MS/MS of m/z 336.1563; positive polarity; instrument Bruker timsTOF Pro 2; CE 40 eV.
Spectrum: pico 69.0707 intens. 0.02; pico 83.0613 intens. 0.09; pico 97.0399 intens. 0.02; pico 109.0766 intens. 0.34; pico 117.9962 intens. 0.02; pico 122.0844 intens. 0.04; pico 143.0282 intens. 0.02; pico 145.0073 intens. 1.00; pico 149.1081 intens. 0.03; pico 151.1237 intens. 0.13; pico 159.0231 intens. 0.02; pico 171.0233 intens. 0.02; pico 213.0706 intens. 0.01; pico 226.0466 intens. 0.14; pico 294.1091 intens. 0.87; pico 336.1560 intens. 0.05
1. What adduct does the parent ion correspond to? [M+H]+
2. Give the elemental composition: C14H23F2N3O2S
3. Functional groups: sulfonamide, pyrazole
4. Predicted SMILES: CC(C)N(CC(F)F)S(=O)(=O)c1cn(C)nc1C1CCCC1
5. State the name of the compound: 3-cyclopentyl-N-(2,2-difluoroethyl)-1-methyl-N-(propan-2-yl)-1H-pyrazole-4-sulfonamide
